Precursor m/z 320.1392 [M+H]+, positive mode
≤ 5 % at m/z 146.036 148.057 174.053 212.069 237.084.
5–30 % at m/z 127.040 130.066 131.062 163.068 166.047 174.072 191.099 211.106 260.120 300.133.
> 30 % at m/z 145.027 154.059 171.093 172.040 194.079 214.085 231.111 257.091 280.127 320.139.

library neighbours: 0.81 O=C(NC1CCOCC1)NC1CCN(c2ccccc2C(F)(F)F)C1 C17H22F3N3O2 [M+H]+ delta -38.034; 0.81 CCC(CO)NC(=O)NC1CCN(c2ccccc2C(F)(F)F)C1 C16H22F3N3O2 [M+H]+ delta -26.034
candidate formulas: C13H22ClF4NO (-2.1 ppm), C13H23Cl2N5 (-3.5 ppm), C14H17F4N3O (+3.6 ppm), C17H16F3N3 (+7.2 ppm); 44 CHNOPSFCl formulas within 10 ppm
formula: C14H17F4N3O
fragments: 300.133 C14H17F3N3O+; 280.127 C14H16F2N3O+; 260.120 C14H15FN3O+; 257.091 C12H12F3N2O+; 237.084 C12H11F2N2O+; 131.062 C5H8FN2O+; 130.066 C6H9FNO+
neutral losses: FH (hydrogen fluoride) to 300.133
groups: aniline nitrogen; urea; benzene ring; pyrrolidine; trifluoromethyl
smiles: O=C(NCCF)NC1CCN(c2ccccc2C(F)(F)F)C1
instrument: Bruker timsTOF Pro 2
collision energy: 20/40/60 eV combined
ccs: 164.0
